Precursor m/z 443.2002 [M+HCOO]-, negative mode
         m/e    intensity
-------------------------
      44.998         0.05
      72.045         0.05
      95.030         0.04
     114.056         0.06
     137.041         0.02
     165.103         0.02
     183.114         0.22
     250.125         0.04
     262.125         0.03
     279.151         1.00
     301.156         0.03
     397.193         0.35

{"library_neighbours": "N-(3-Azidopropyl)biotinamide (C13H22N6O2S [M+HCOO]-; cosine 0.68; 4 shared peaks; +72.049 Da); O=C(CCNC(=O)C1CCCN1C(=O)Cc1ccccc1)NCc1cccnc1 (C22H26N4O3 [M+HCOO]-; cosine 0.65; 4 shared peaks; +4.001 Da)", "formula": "C23H27FN2O3", "fragments": "397.193 C23H26FN2O3-, 301.156 C17H21N2O3-, 279.151 C15H20FN2O2-, 250.125 C14H17FNO2-, 183.114 C9H15N2O2-, 114.056 C5H8NO2-, 95.030 C6H4F-, 72.045 C3H6NO-", "neutral_losses": "CH2O2 (formic acid from the adduct) to 397.193", "groups": "amide, alcohol, benzene ring, piperidine, aryl fluoride", "smiles": "c1(F)ccc(C(C)(O)CNC(=O)C2CCCN(C(=O)Cc3ccccc3)C2)cc1", "instrument": "Orbitrap ID-X, MSn scans merged into one pseudo-MS2", "collision_energy": "stepped or merged NCE 15/20/40/60"}
